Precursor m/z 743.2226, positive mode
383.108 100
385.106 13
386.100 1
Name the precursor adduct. [2M+Na]+
Deduce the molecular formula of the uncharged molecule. C15H24N2O4S2
Give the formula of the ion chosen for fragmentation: C30H48N4NaO8S4+
Instrument: Bruker timsTOF Pro 2
Which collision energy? 20 eV
CCS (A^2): 264.8
